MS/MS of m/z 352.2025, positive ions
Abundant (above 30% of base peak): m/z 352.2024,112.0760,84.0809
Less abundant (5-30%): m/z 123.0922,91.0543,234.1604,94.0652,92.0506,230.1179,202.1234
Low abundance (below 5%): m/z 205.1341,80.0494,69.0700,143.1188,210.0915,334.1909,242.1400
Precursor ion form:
[M+H]+
Composition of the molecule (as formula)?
C21H25N3O2
Assign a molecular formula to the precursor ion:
C21H26N3O2+
Write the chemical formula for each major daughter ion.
234.1604 C13H20N3O+; 230.1179 C14H16NO2+; 123.0922 C7H11N2+; 112.0760 C6H10NO+; 94.0652 C6H8N+; 92.0506 C6H6N+; 91.0543 C7H7+; 84.0809 C5H10N+
Diagnostic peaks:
91.0543 = benzyl/tropylium, 84.0809 = tetrahydropyridinium (piperidine type)
Functional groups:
amide, benzene ring, pyridine, piperidine
Proposed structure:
CN(Cc1cccnc1)C(=O)C1CCCN(C(=O)Cc2ccccc2)C1
Instrument:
Bruker timsTOF Pro 2
Energy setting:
stepped 20/40/60 eV
Collision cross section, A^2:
173.9
